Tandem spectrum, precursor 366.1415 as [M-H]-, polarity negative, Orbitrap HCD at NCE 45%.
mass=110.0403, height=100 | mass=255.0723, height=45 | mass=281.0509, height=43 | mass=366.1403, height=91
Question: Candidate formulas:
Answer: C12H25ClF3N3O4 (+0.6 ppm), C21H19F2N3O (-2.3 ppm), C15H27ClFN3O2S (-2.4 ppm), C16H25N5OS2 (-3.5 ppm); 37 CHNOPSFCl formulas within 5 ppm
Question: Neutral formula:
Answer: C21H19F2N3O
Question: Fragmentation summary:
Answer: 255.0723 C15H9F2N2-, 110.0403 C6H5FN-
Question: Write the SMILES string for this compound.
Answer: O=C(c1cnc2ccc(F)cc2c1Nc1cccc(F)c1)N1CCCCC1
